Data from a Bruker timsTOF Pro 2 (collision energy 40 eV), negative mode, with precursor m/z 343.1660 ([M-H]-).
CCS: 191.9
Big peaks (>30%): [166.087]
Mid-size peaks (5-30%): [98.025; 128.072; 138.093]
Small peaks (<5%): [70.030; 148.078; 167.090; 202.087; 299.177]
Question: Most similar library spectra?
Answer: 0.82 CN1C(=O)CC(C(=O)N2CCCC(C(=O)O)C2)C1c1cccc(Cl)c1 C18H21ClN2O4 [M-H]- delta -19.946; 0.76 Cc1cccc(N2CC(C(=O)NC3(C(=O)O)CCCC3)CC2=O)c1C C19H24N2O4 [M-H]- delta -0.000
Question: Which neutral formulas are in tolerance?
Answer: C19H24N2O4 (-1.0 ppm), C12H21FN8O3 (+3.5 ppm), C15H31F2O2PS (-5.1 ppm); 52 CHNOPSFCl formulas within 10 ppm
Question: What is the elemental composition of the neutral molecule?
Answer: C19H24N2O4
Question: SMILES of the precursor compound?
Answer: CC(c1ccccc1)N1CC(C(=O)N2CCCC(C(=O)O)C2)CC1=O
